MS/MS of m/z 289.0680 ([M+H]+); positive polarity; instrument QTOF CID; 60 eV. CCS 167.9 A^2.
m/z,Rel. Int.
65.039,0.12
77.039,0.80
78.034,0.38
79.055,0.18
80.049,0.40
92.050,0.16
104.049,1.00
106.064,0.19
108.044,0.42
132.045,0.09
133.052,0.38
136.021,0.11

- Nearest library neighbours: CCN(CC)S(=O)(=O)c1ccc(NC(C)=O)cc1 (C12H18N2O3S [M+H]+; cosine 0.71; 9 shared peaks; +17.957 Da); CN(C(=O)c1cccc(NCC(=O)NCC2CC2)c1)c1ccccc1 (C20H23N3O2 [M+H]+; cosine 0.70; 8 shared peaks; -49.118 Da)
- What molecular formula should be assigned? C11H16N2O3S2
- Note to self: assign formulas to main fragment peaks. 133.052 C8H7NO+, 104.049 C7H6N+, 77.039 C6H5+
- Single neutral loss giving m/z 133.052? C3H10NO2S2
- Rings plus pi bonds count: 5
- What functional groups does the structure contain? amide, sulfonamide, thioether, benzene ring
- Write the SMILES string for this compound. c1cc(S(=O)(=O)N(C)C)ccc1NC(=O)CSC
